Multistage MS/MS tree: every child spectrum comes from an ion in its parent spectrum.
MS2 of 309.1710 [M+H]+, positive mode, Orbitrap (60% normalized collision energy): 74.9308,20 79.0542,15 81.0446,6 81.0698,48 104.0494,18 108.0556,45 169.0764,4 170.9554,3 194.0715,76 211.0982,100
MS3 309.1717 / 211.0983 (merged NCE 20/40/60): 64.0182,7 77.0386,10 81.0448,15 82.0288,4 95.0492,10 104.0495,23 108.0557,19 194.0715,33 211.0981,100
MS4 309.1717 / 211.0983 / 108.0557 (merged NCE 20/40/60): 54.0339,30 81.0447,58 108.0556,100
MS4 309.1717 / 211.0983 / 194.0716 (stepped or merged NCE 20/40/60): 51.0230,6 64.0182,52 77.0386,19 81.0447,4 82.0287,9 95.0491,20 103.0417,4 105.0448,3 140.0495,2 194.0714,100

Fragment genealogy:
C18H21N4O+, minus C6H10O gives C12H11N4+, minus H3N gives C12H8N3+
Determine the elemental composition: C18H20N4O. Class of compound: Pyrrolo2,3-dpyrimidines. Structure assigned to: Derenofylline. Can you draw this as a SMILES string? OC1CCC(Nc2nc(-c3ccccc3)nc3[nH]ccc23)CC1.
